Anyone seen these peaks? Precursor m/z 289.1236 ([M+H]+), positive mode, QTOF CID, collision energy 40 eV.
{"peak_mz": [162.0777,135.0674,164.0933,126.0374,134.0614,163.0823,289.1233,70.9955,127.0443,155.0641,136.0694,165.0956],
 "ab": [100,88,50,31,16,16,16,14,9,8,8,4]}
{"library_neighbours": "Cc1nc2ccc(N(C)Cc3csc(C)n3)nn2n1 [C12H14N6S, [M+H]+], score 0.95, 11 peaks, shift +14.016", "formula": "C13H16N6S", "fragments": "164.0933 C7H10N5+, 162.0777 C7H8N5+, 155.0641 C7H11N2S+, 135.0674 C6H7N4+, 126.0374 C6H8NS+", "smiles": "CCc1nc(CN(C)c2ccc3nc(C)nn3n2)cs1", "name": "N-[(2-ethyl-1,3-thiazol-4-yl)methyl]-N,2-dimethyl-[1,2,4]triazolo[1,5-b]pyridazin-6-amine"}
